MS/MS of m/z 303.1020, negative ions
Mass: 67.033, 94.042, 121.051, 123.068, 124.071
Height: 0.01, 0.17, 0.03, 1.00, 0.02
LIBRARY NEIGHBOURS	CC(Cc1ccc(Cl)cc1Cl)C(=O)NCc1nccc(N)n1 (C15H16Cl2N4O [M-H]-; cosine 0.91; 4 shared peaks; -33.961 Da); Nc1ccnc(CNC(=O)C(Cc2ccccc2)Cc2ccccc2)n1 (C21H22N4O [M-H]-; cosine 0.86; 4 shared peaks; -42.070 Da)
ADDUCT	[M-H]-
FORMULA	C15H17ClN4O
FRAGMENTS	123.068 C5H7N4-, 94.042 C4H4N3-
SMILES	CC(Cc1ccc(Cl)cc1)C(=O)NCc1nccc(N)n1
INSTRUMENT	Bruker timsTOF Pro 2
COLLISION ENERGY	40 eV
CCS	175.7
